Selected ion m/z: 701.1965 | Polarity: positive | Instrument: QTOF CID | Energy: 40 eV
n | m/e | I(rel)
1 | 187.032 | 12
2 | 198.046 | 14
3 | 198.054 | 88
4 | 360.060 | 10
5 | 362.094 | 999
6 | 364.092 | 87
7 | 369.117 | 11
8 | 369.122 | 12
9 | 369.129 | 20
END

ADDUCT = [2M+Na]+
FORMULA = C18H17N3O2S
FRAGMENTS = 362.094 C18H17N3NaO2S+
